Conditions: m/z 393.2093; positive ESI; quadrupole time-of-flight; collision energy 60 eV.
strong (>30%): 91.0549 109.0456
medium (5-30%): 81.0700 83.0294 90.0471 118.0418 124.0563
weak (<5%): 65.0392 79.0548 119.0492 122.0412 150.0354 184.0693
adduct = [M+H]+
neutral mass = 392.2012
formula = C23H25FN4O
fragments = 150.0354 C8H5FNO+, 124.0563 C7H7FN+, 109.0456 C7H6F+, 81.0700 C6H9+, 79.0548 C6H7+
rdbe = 13
smiles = c1cc(C(=O)N(Cc2ccc(F)cc2)C2CCCCC2)ccc1Cn1cncn1
